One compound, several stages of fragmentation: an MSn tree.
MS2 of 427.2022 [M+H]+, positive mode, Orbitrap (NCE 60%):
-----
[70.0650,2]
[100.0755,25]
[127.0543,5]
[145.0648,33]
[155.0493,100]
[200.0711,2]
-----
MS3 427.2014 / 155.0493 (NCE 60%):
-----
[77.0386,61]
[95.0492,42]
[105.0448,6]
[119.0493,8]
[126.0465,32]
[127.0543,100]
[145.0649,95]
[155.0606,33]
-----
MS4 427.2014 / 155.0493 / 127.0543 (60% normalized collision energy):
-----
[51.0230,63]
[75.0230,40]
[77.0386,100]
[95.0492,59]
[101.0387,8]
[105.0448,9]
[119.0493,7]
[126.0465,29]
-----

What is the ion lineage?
C27H27N2O3+, minus C16H20N2O2 gives C11H7O+, minus CO gives C10H7+
Elemental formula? C27H26N2O3
Ontology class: Naphthoylindoles
In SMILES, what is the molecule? Cc1c(C(=O)c2cccc3ccccc23)c2cccc3c2n1C(CN1CCOCC1)CO3
